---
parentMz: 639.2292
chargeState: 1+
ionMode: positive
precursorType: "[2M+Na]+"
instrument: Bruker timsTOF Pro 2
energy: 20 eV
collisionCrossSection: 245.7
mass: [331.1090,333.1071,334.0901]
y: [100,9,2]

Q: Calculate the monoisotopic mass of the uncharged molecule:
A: 308.1195
Q: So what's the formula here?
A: C15H20N2O3S
Q: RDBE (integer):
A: 7
